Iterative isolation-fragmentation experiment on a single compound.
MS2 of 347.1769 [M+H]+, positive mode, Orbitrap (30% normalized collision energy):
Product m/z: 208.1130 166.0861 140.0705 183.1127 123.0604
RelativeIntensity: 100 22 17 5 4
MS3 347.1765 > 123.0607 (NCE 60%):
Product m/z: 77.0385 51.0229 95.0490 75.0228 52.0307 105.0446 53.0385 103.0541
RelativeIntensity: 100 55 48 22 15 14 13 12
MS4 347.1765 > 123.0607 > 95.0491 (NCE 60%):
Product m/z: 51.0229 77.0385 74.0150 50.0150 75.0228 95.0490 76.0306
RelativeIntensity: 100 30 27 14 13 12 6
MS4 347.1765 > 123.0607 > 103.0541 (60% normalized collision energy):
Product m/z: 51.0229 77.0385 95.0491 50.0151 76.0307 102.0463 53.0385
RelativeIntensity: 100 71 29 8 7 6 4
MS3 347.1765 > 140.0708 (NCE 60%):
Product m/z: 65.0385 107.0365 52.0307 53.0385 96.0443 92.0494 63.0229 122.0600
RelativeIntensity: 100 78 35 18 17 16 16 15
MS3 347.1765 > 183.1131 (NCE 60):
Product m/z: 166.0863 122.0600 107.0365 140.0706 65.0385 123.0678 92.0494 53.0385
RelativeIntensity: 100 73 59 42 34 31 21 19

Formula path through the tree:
C19H24FN2O3+ -(C11H16N2O3)-> C8H8F+ -(FH)-> C8H7+
C19H24FN2O3+ -(C12H14FNO)-> C7H10NO2+
C19H24FN2O3+ -(C10H9FO)-> C9H15N2O2+
Question: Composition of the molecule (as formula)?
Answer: C19H23FN2O3
Question: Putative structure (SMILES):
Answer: COc1cc(C)n(CCNC(=O)CCc2ccc(F)c(C)c2)c(=O)c1
